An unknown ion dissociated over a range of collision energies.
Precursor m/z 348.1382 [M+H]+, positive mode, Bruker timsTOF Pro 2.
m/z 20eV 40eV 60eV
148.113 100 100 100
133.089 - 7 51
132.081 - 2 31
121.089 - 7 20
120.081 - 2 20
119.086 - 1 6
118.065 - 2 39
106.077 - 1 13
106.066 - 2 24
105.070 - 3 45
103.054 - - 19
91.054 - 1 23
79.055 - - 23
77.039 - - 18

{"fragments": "148.113 C10H14N+; 133.089 C9H11N+; 132.081 C9H10N+; 121.089 C8H11N+; 120.081 C8H10N+; 118.065 C8H8N+; 106.066 C7H8N+; 105.070 C8H9+", "formula": "C17H21N3O3S", "smiles": "Cc1ccc(C)c(NC(C)C(=O)Nc2cccc(S(N)(=O)=O)c2)c1"}
